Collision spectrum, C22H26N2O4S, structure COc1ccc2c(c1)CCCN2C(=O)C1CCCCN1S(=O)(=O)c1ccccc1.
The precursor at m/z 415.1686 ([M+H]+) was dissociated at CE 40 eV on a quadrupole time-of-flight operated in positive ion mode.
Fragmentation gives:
**ABUNDANT (>30%)** 141.001 224.075
**LESS ABUNDANT (5-30%)** 77.038 226.072
**LOW ABUNDANCE (<5%)** 142.997
Collision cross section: 191.5
